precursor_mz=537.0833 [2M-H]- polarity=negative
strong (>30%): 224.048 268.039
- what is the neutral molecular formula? C12H12ClNO4
- Major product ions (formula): 268.039 C12H11ClNO4-; 224.048 C11H11ClNO2-
- Tentative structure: O=C(O)c1cc(NC(=O)C2CCOC2)ccc1Cl
- Identity: 2-chloro-5-(oxolane-3-amido)benzoic acid
- Instrument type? Bruker timsTOF Pro 2
- Which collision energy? 20 eV
- CCS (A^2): 223.9
